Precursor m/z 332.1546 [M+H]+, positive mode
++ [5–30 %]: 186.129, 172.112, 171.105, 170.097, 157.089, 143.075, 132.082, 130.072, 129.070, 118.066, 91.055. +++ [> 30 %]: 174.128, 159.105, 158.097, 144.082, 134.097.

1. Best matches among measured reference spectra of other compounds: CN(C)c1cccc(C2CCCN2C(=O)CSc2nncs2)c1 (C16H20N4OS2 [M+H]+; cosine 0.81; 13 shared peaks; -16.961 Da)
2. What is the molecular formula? C16H21N5OS
3. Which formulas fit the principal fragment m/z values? 174.128 C12H16N+; 171.105 C12H13N+; 170.097 C12H12N+; 159.105 C11H13N+; 158.097 C11H12N+; 144.082 C10H10N+; 134.097 C9H12N+; 91.055 C7H7+
4. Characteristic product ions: 91.055 = benzyl/tropylium
5. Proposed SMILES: CN(C)c1cccc(C2CCCN2CC(=O)Nc2nncs2)c1
6. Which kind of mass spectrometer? Bruker timsTOF Pro 2
7. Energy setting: 60 eV
8. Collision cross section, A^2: 179.4
